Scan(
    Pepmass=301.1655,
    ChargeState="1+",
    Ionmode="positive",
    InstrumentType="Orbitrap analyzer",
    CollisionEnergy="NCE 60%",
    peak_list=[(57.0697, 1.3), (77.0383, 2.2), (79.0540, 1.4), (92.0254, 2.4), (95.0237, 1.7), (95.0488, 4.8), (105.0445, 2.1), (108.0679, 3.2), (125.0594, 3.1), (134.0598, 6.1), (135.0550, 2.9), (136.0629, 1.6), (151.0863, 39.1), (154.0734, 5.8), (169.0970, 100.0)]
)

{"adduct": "[M+H]+", "formula": "C16H20N4O2", "smiles": "COc1ccc(C=NNC(=O)c2cc(C(C)(C)C)[nH]n2)cc1"}
